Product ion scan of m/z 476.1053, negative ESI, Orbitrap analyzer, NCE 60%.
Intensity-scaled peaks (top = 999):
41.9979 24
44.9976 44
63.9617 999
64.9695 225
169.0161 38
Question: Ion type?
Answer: [M+HCOO]-
Question: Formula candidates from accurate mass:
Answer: C21H22ClN3O3S (+0.1 ppm), C20H14FN9S (-1.4 ppm), C18H26Cl2F3NOS (+1.6 ppm), C11H14F5N9O4 (-4.2 ppm); 124 CHNOPSFCl formulas within 5 ppm
Question: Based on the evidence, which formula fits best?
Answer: C21H22ClN3O3S
Question: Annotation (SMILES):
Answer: c1cc(C(=O)NCCc2c[nH]c3ccccc23)cc(N2CCCCS2(=O)=O)c1Cl
